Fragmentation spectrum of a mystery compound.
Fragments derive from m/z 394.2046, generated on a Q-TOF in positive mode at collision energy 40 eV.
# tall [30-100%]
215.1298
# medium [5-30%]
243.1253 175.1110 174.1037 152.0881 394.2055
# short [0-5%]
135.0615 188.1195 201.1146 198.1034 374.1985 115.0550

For [M+H]+ the neutral molecule weighs 394.2046 - 1.0073 = 393.1973.
Even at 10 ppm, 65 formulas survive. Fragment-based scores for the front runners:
C19H25F2N5O2 -0.8 ppm, 100%
C22H24FN5O +2.1 ppm, 100%
C21H28FNO5 +5.5 ppm, 100%
Tie-break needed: C22H24FN5O = C19H25F2N5O2 on fragment coverage. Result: C22H24FN5O (+2.1 ppm, RDBE 13).
Subformula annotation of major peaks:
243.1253 C13H15N4O+, loss of C9H10FN
152.0881 C9H11FN+, loss of C13H14N4O
135.0615 C9H8F+, loss of C13H17N5O
Rough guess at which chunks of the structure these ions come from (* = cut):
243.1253 *C(=O)Cc1c(C)nn(-c2nc(C)cc(C)n2)c1C
152.0881 *NC1(c2ccccc2F)CC1
135.0615 *C1(c2ccccc2F)CC1
With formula C22H24FN5O, the structure that explains the spectrum is Cc1cc(C)nc(-n2nc(C)c(CC(=O)NC3(c4ccccc4F)CC3)c2C)n1.
